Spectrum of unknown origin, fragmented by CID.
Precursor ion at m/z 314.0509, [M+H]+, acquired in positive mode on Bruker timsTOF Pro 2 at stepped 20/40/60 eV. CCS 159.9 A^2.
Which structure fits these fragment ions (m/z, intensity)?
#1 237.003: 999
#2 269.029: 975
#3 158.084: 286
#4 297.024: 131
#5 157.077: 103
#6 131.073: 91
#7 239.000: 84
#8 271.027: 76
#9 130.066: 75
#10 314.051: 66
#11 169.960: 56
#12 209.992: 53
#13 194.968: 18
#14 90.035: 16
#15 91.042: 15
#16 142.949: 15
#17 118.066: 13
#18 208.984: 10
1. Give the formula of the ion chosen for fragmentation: C12H17BrN3O2+
2. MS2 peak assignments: 297.024 C12H14BrN2O2+; 269.029 C11H14BrN2O+; 237.003 C10H10BrN2+; 209.992 C9H9BrN+; 169.960 C6H5BrN+; 158.084 C10H10N2+; 157.077 C10H9N2+
3. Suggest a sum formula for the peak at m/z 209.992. C9H9BrN+
4. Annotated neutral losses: H3N (ammonia) to 297.024, CH3NO (formamide (or NH3 + CO)) to 269.029
5. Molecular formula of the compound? C12H16BrN3O2
6. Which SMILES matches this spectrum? COC1CC(C(N)=O)N(c2cc(C)c(Br)cn2)C1
